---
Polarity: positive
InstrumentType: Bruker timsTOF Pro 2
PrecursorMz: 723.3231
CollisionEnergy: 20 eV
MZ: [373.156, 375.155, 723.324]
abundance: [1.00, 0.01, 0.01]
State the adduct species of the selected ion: [2M+Na]+. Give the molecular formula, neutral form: C18H26N2O3S. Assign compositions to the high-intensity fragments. 373.156 C18H26N2NaO3S+.
